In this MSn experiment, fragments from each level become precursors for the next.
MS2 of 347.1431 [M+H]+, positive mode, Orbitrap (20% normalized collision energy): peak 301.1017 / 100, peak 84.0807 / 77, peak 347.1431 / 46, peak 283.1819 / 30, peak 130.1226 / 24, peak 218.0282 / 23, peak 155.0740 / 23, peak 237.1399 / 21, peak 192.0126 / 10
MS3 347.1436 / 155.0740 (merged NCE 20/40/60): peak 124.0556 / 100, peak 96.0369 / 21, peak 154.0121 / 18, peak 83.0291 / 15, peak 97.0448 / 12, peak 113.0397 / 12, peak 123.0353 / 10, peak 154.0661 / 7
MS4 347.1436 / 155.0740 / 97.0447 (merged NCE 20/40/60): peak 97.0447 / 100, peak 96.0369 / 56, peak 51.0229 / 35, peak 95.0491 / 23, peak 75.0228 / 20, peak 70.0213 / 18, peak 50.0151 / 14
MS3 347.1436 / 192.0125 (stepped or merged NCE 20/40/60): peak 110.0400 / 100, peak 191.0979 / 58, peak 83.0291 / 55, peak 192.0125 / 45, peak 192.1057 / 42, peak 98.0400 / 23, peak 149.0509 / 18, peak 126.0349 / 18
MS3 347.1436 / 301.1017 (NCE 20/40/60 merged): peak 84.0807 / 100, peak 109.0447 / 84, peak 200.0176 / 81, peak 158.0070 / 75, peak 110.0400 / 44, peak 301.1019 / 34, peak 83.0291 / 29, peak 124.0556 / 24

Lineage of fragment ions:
C15H24FN2O4S+, minus C2H6O gives C13H18FN2O3S+
Question: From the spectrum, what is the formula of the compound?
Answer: C15H23FN2O4S
Question: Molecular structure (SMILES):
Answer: c1(F)ccc(NCCO)c(S(=O)(=O)N2CCCC(OCC)C2)c1
